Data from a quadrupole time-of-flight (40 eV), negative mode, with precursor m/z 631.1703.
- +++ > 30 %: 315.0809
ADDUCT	[2M-H]-
FORMULA	C16H16N2O3S
